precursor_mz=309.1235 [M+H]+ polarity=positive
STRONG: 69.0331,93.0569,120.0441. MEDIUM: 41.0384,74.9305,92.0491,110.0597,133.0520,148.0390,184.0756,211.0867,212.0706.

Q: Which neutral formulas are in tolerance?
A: C18H16N2O3 (+0.4 ppm), C15H20ClF3O (+2.4 ppm), C12H17N6O2P (+3.8 ppm); 24 CHNOPSFCl formulas within 5 ppm
Q: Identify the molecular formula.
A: C18H16N2O3
Q: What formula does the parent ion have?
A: C18H17N2O3+
Q: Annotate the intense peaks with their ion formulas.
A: 120.0441 C7H6NO+; 93.0569 C6H7N+; 69.0331 C4H5O+
Q: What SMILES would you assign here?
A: Cc1ccc2c(c1)NC(=O)c1cc(NC(=O)C3CC3)ccc1O2
Q: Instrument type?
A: Orbitrap ID-X
Q: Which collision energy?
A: NCE 60
